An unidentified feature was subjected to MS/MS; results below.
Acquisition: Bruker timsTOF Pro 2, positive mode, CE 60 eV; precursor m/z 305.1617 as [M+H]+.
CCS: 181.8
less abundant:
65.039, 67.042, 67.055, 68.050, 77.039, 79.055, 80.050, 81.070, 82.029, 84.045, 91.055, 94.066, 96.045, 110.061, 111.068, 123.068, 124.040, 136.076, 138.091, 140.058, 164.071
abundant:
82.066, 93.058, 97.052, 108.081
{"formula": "C15H20N4O3", "smiles": "Cc1noc(C(C)(C)NC(=O)c2oc(CC3CC3)nc2C)n1"}
